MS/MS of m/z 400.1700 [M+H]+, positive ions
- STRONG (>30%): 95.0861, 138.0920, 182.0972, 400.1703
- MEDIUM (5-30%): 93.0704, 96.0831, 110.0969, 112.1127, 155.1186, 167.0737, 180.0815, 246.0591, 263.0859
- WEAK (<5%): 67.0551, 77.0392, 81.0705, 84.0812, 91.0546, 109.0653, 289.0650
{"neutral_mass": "399.1617", "formula": "C21H25N3O3S", "smiles": "O=C(NCc1ccccc1NS(=O)(=O)c1ccccc1)N1CCCC12CCC2", "name": "N-[(2-benzenesulfonamidophenyl)methyl]-5-azaspiro[3.4]octane-5-carboxamide", "instrument": "Bruker timsTOF Pro 2", "collision_energy": "20/40/60 eV combined", "ccs": "192.2"}
